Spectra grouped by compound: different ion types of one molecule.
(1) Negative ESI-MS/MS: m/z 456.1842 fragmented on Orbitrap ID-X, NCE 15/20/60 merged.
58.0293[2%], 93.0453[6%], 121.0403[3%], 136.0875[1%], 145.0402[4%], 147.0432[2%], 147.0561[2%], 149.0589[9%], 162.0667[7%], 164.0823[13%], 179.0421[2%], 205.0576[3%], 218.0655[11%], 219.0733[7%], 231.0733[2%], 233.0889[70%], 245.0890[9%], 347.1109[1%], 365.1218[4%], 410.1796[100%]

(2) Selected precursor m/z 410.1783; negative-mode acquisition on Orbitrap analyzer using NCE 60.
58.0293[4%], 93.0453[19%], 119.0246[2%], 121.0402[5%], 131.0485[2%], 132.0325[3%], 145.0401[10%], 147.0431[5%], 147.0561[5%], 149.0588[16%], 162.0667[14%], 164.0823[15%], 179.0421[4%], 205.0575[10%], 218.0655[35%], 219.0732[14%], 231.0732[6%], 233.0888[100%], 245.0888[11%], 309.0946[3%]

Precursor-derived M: 411.1860 from 456.1842 as [M+HCOO]-, 411.1856 from 410.1783 as [M-H]-.
FORMULA: C22H23F2N5O
FRAGMENTS: from the [M+HCOO]- precursor, 410.1796 C22H22F2N5O-, 233.0889 C13H11F2N2-, 218.0655 C12H8F2N2-, 164.0823 C8H10N3O-, 149.0589 C7H7N3O-
SMILES: CN(C)C(=O)c1cccnc1N1CCC(c2ncc(-c3ccc(F)c(F)c3)[nH]2)CC1
